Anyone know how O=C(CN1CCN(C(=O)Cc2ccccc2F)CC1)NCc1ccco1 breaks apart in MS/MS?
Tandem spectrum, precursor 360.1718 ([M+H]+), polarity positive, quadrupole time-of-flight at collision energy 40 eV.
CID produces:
# peak_mz;norm. int. [%];annotation
99.092;100;C5H11N2+
81.034;52;C5H5O+
235.125;40;C13H16FN2O+
109.045;34;C7H6F+
180.083;15;C10H11FNO+
206.097;11;C12H13FNO+
224.139;9;C11H18N3O2+
70.065;6;C4H8N+
84.068;3;C4H8N2+
97.076;2;C5H9N2+
82.065;2;C5H8N+
